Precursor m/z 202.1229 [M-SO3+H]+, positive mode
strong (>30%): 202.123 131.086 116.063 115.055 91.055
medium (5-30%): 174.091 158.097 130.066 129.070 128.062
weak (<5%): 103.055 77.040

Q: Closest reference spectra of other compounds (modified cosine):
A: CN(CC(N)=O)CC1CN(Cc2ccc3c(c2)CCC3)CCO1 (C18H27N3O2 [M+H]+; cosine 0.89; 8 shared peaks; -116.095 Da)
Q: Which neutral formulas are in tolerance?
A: C11H9F2N5O2 (0.0 ppm), C13H15NO4S (+0.9 ppm), C10H16FNO5S (-3.1 ppm), C8H10F3N5O3 (-4.0 ppm); 31 CHNOPSFCl formulas within 10 ppm
Q: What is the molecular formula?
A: C13H15NO4S
Q: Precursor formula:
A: C13H16NO+
Q: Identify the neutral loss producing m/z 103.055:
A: C5H9NO
Q: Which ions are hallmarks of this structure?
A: 91.055 = benzyl/tropylium, 77.040 = phenyl
Q: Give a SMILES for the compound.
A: O=C(O)Cc1cccc(S(=O)(=O)NC2C=CCC2)c1
Q: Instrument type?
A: Bruker timsTOF Pro 2
Q: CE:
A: stepped 20/40/60 eV
Q: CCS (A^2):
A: 143.9
